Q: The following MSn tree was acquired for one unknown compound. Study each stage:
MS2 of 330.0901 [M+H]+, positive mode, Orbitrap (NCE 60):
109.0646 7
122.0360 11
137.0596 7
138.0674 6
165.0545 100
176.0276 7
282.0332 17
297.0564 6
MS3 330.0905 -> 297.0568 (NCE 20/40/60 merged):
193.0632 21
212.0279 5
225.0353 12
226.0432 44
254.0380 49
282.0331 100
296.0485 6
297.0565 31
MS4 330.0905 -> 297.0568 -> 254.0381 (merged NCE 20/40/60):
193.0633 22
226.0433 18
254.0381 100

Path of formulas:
C16H16N3O3S+ -(CH5O)-> C15H11N3O2S+ -(C2H3O)-> C13H8N3OS+
{"formula": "C16H15N3O3S", "smiles": "COc1ccc(C(=O)Nc2c(C)ccc3nsnc23)c(OC)c1", "name": "2,4-dimethoxy-N-(5-methyl-2,1,3-benzothiadiazol-4-yl)benzamide"}
